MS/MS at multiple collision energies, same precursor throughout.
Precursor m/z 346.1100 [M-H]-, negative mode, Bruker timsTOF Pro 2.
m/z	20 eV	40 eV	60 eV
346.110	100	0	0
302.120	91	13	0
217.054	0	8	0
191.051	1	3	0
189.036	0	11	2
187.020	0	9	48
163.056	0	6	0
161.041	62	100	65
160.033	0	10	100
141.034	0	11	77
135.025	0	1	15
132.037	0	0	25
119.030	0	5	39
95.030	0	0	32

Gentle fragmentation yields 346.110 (C18H17FNO5-) as the main ion, while stronger fragmentation makes 160.033 (C10H5FO-) the main ion.
{"formula": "C18H18FNO5", "smiles": "O=C(NC(C(=O)O)C1CCCOC1)c1ccc(-c2ccc(F)cc2)o1"}
